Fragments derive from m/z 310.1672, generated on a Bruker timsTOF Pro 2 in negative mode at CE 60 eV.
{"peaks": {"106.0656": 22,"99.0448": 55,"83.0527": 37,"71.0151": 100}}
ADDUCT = [M-H]-
FORMULA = C16H25NO5
SMILES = O=C(OC1CCCC1)N1CCCC(O)(C2(C(=O)O)CCC2)C1
NAME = 1-{1-[(cyclopentyloxy)carbonyl]-3-hydroxypiperidin-3-yl}cyclobutane-1-carboxylic acid
